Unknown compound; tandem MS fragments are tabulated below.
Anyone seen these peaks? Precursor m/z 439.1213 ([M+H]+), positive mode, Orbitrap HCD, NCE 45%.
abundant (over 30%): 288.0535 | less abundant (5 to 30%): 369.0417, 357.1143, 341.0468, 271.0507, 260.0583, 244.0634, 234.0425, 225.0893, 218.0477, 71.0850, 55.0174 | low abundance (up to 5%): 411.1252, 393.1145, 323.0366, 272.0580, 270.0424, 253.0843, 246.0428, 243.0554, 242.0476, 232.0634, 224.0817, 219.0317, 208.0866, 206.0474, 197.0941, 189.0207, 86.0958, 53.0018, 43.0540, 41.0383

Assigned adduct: [M+H]+. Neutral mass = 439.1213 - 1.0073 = 438.1140 Da.
Formula: C19H23ClN4O4S, +2.7 ppm, RDBE 10 (one of 146 candidates at 5 ppm).
Annotated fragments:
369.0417 C14H14ClN4O4S+, loss of C5H10
357.1143 C15H22ClN4O2S+, loss of C4H2O2
288.0535 C14H11ClN3O2+, loss of C5H13NO2S
260.0583 C13H11ClN3O+, loss of C6H13NO3S
218.0477 C11H9ClN3+, loss of C8H15NO4S
71.0850 C5H11+, loss of C14H13ClN4O4S
55.0174 C3H3O+, loss of C16H21ClN4O3S
Pieces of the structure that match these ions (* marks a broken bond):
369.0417 *NS(=O)(=O)c1cc(-c2c(C)nn3c2NC(=O)CCC3=O)ccc1Cl
357.1143 *Nc1c(-c2ccc(Cl)c(S(=O)(=O)NCCC(C)C)c2)c(C)nn1*
288.0535 *c1cc(-c2c(C)nn3c2NC(=O)CCC3=O)ccc1Cl
71.0850 *CCC(C)C
Candidate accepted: CC(C)CCNS(=O)(=O)c1cc(-c2c(C)nn3c2NC(=O)CCC3=O)ccc1Cl, C19H23ClN4O4S.
